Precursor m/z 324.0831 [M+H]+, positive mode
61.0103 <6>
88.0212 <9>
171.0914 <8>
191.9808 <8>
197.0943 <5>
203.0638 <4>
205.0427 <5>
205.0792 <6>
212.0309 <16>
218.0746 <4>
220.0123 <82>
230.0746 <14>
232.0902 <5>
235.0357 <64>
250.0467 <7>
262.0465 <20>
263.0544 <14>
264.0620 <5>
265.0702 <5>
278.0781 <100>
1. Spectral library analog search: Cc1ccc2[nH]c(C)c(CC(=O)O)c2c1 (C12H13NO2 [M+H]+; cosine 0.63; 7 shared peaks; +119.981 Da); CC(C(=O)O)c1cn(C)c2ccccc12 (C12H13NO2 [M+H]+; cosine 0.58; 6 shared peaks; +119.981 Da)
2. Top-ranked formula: C14H17N3O2S2
3. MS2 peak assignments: 278.0781 C13H16N3S2+; 235.0357 C11H11N2S2+; 220.0123 C10H8N2S2+
4. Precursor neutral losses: CH2O2 (formic acid (or H2O + CO)) to 278.0781
5. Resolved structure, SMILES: s1c2c(c3c(N(C)CC(=O)O)nc(SC)nc13)CCCC2
6. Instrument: Orbitrap ID-X
7. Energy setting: NCE 60%
